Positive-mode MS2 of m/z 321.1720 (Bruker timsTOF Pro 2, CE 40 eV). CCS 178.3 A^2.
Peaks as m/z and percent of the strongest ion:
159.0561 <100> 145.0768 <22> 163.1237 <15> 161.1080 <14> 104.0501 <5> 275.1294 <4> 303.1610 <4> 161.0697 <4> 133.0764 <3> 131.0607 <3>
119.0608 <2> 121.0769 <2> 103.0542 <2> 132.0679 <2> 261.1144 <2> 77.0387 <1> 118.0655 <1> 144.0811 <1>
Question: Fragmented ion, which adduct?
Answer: [M+H]+
Question: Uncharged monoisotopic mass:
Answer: 320.1637
Question: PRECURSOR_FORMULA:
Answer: C19H21N4O+
Question: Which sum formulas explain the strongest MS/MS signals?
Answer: 163.1237 C10H15N2+; 161.1080 C10H13N2+; 159.0561 C9H7N2O+; 145.0768 C9H9N2+; 104.0501 C7H6N+
Question: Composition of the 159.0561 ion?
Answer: C9H7N2O+
Question: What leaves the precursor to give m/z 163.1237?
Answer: C9H6N2O
Question: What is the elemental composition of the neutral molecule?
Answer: C19H20N4O
Question: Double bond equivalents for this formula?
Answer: 12
Question: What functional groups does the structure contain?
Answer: amide; aniline nitrogen; benzene ring; pyrrolidine; pyrazole
Question: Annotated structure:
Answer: Cc1ccc2[nH]nc(C(=O)Nc3ccccc3N3CCCC3)c2c1
